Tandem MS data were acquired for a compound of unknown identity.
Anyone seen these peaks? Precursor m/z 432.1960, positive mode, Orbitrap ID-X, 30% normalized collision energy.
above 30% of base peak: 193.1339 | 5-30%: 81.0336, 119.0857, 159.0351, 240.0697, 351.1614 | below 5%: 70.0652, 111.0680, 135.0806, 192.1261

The [M+H]+ assignment implies a neutral mass of 432.1960 - 1.0073 = 431.1887 Da.
Taking C22H29N3O4S from the 68 candidates at 5 ppm (+2.0 ppm error, RDBE 10).
Peak-by-peak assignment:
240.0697 C11H14NO3S+, loss of C11H16N2O
193.1339 C11H17N2O+, loss of C11H13NO3S
192.1261 C11H16N2O+, loss of C11H14NO3S
159.0351 C6H9NO2S+, loss of C16H21N2O2
111.0680 C6H9NO+, loss of C16H21N2O3S
81.0336 C5H5O+, loss of C17H25N3O3S
Fragment-to-structure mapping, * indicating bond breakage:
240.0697 *CC=CCNC(=O)C[S+]([O-])Cc1ccco1
193.1339 *Oc1cc(CN2CCCCC2)ccn1
192.1261 *Oc1cc(CN2CCCCC2)ccn1
111.0680 *CC=CCNC(=O)C*
Spectrum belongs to lafutidine (C22H29N3O4S); structure given as c1cnc(OCC=CCNC(=O)C[S+]([O-])Cc2ccco2)cc1CN1CCCCC1.
Note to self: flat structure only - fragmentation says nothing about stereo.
